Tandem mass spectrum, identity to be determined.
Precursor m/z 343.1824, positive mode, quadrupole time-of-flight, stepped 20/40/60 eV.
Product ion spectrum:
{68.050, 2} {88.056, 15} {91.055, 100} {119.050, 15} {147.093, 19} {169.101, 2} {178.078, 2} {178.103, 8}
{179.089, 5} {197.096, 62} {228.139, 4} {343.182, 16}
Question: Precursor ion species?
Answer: [M+H]+
Question: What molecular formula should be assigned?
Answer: C20H23FN2O2
Question: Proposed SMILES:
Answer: c1ccc(COc2ccccc2CN(C)C(=O)C2CC(F)CN2)cc1
Question: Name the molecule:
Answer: (2R,4S)-N-{[2-(benzyloxy)phenyl]methyl}-4-fluoro-N-methylpyrrolidine-2-carboxamide
